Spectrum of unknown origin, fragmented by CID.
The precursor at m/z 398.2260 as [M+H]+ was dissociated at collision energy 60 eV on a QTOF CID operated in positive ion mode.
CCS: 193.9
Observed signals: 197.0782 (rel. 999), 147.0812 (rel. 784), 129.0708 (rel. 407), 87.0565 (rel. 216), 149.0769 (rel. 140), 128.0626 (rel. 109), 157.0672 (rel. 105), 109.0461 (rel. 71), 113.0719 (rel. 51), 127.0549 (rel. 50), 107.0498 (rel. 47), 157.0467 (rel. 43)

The [M+H]+ assignment implies a neutral mass of 398.2260 - 1.0073 = 397.2187 Da.
Elemental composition C20H29F2N3O3 (+2.6 ppm, RDBE 7), picked from 56 formulas within 10 ppm.
Interpreting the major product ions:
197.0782 C11H11F2O+, loss of C9H19N3O2
157.0467 C8H7F2O+, loss of C12H23N3O2
113.0719 C5H9N2O+, loss of C15H21F2NO2
87.0565 C3H7N2O+, loss of C17H23F2NO2
Top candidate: 1-[6-(difluoromethoxy)-1,2,3,4-tetrahydronaphthalen-1-yl]-3-[2-(3,3-dimethylmorpholin-4-yl)ethyl]urea, C20H29F2N3O3, SMILES c12ccc(OC(F)F)cc1CCCC2NC(=O)NCCN1CCOCC1(C)C
